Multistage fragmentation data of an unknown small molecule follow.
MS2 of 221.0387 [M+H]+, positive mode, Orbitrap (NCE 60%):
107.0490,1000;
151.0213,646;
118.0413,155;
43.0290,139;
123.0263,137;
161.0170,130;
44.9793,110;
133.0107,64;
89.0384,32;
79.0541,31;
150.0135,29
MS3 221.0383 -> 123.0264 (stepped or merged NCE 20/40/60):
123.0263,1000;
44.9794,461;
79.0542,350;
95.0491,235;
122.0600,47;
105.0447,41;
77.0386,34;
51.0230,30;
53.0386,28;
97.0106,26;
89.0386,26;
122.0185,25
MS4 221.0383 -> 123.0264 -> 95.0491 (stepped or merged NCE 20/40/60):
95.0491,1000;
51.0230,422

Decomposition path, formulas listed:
C10H9N2O2S+ -(C3H2N2O2)-> C7H7S+
Question: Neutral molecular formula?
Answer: C10H8N2O2S
Question: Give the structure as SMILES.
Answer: NC1=NC(=O)C(=Cc2ccc(O)cc2)S1
